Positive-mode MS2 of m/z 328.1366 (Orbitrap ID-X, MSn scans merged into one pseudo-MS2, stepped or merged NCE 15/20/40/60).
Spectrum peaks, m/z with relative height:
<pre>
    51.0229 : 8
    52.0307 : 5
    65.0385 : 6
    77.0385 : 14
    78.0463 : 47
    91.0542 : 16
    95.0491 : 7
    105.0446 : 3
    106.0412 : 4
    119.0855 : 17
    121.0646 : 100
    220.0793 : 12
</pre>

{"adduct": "[M+H]+", "formula": "C19H21NO2S", "smiles": "CCc1ccc(C2SCC(=O)N2Cc2ccc(OC)cc2)cc1"}
